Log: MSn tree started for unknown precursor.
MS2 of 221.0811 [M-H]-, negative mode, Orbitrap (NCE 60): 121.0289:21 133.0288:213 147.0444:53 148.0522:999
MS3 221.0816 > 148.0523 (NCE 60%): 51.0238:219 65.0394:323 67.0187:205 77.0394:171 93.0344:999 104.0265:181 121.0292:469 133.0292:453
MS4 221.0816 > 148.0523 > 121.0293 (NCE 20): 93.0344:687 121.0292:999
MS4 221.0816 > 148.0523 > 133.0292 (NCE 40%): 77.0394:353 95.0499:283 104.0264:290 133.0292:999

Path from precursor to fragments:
C12H13O4- -(C3H5O2)-> C9H8O2- -(C2H3)-> C7H5O2-
C12H13O4- -(C3H5O2)-> C9H8O2- -(CH3)-> C8H5O2-
1. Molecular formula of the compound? C12H14O4
2. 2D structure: CCOc1ccc2c(c1)CC(C(=O)O)CO2
